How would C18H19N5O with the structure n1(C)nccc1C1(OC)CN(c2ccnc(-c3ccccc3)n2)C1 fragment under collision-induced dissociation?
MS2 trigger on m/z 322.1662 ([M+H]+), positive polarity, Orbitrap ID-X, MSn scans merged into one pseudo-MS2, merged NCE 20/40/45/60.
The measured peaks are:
51.0229 , 4
52.0181 , 4
54.0338 , 30
77.0385 , 3
81.0446 , 11
95.0490 , 14
104.0494 , 23
105.0446 , 2
128.0493 , 10
155.0602 , 42
184.0868 , 100
322.1659 , 35
